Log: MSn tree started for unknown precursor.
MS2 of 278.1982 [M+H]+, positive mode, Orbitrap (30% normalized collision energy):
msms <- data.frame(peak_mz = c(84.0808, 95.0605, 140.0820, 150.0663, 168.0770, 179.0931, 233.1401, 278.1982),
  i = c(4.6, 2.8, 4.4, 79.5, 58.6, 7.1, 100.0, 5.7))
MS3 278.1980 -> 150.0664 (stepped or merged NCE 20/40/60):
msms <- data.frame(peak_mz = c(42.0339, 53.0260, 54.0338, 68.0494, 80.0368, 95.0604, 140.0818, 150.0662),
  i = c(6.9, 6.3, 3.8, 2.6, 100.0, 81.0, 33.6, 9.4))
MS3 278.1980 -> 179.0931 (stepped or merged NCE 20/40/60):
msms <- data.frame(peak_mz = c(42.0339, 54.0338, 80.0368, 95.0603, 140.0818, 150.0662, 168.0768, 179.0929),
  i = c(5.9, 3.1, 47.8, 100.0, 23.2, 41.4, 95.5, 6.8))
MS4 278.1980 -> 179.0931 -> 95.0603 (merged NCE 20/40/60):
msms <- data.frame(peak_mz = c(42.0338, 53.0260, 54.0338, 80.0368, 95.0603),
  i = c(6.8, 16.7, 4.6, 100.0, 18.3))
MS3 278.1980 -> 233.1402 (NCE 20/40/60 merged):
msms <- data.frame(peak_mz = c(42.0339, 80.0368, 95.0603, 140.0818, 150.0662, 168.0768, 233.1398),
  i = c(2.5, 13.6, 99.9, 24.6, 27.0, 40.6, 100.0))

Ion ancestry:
C14H24N5O+ -(C7H16N2)-> C7H8N3O+
C14H24N5O+ -(C6H13N)-> C8H11N4O+ -(C3H4N2O)-> C5H7N2+
C14H24N5O+ -(C2H7N)-> C12H17N4O+
Q: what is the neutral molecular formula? C14H23N5O
Assigned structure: CN(C)c1cnc(C(=O)N2CCCC(N(C)C)C2)cn1
Compound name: 5-[3-(dimethylamino)piperidine-1-carbonyl]-N,N-dimethylpyrazin-2-amine
